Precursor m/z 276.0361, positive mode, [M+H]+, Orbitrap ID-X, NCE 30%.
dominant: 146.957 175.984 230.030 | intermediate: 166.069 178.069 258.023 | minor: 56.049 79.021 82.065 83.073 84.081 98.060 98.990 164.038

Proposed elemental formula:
C10H13NO4S2
Propose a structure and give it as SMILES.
O=C(O)C1CCCN(S(=O)(=O)c2cccs2)C1
